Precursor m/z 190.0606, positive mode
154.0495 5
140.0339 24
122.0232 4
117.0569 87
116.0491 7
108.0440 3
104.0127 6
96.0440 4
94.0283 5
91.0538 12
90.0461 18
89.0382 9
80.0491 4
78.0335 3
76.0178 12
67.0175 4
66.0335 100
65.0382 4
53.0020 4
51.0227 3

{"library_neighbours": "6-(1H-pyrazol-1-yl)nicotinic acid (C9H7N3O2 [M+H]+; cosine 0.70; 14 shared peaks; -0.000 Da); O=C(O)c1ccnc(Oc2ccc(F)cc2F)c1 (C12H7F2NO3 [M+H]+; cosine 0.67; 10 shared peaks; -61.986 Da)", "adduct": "[M+H]+", "neutral_mass": "189.0538", "candidate_formulas": "C6H11ClF3N (+0.6 ppm), C9H7N3O2 (-2.7 ppm)", "formula": "C9H7N3O2", "instrument": "Orbitrap ID-X", "collision_energy": "NCE 60%"}
